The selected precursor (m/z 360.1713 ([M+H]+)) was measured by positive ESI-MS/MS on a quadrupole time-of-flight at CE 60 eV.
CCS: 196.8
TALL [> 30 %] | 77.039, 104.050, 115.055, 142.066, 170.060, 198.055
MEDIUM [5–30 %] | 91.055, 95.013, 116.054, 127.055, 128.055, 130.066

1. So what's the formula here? C22H21N3O2
2. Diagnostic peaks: 91.055 = benzyl/tropylium, 77.039 = phenyl
3. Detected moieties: amide, primary amine, benzene ring, pyridine, pyrrolidine
4. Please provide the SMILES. c1ccccc1Oc1ccc(C(=O)N2CC(N)C(c3ccccc3)C2)cn1
